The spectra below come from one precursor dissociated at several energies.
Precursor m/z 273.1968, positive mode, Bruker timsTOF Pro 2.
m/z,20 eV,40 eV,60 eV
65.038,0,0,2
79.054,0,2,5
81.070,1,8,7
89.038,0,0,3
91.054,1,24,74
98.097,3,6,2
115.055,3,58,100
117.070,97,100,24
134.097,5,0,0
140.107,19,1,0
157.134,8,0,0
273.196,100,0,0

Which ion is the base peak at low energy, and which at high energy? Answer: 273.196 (C17H25N2O+) and 115.055 (C9H7+), respectively.
- State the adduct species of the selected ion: [M+H]+
- Identify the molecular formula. C17H24N2O
- Resolved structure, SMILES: C1(NC(C)=O)CCC(NCC2Cc3ccccc32)CC1
- Name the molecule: N-{4-[({bicyclo[4.2.0]octa-1,3,5-trien-7-yl}methyl)amino]cyclohexyl}acetamide
